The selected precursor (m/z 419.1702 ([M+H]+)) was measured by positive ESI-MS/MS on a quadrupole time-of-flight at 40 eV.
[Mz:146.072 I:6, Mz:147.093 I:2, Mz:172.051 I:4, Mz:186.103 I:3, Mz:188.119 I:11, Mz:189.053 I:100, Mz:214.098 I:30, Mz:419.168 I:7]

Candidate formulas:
C21H21F3N4O2 (+3.0 ppm), C20H23FN4O5 (-5.6 ppm), C21H27FN4S2 (-7.6 ppm), C21H19FN8O (-8.8 ppm), C12H23N10O5P (+9.3 ppm); 162 CHNOPSFCl formulas within 10 ppm
Formula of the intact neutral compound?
C21H21F3N4O2
Precursor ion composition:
C21H22F3N4O2+
Which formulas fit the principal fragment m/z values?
189.053 C9H8F3O+, 188.119 C11H14N3+, 172.051 C9H6N3O+
Structure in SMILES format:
CC(C)c1c(C(=O)NCc2cccc(OCC(F)(F)F)c2)cnn1-c1ccccn1
